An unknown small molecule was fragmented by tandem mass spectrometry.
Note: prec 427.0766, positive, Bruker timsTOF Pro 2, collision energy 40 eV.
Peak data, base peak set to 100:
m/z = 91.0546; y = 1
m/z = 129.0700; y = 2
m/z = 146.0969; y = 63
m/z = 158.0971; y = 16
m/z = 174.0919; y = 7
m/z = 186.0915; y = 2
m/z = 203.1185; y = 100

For [M+H]+ the neutral molecule weighs 427.0766 - 1.0073 = 426.0693.
The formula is C20H19BrN4O2 (+0.4 ppm, RDBE 13).
Reading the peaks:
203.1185 C12H15N2O+, loss of C8H5BrN2O
174.0919 C11H12NO+, loss of C9H8BrN3O
158.0971 C11H12N+, loss of C9H8BrN3O2
146.0969 C10H12N+, loss of C10H8BrN3O2
These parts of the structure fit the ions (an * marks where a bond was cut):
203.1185 *CN1CCC(C(N)=O)(c2ccccc2)C1
158.0971 *CN1CCC(*)(c2ccccc2)C1
146.0969 *N1CCC(*)(c2ccccc2)C1
Solution: 1-{[3-(3-bromophenyl)-1,2,4-oxadiazol-5-yl]methyl}-3-phenylpyrrolidine-3-carboxamide (C20H19BrN4O2), SMILES NC(=O)C1(c2ccccc2)CCN(Cc2nc(-c3cccc(Br)c3)no2)C1.
